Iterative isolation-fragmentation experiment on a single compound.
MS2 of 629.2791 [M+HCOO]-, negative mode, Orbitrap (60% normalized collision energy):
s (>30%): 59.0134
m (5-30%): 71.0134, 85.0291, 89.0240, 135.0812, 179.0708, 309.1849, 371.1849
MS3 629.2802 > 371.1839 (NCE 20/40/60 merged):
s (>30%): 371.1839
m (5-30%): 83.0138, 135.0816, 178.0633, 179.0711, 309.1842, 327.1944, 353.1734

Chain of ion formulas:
C30H45O14- -(C8H18O9)-> C22H27O5-
{"formula": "C29H44O12", "np_class": "Terpenoids; Steroids", "smiles": "CC1OC(OC2CC(O)C3(CO)C4C(O)CC5(C)C(C6=CC(=O)OC6)CCC5(O)C4CCC3(O)C2)C(O)C(O)C1O", "name": "ouabain"}
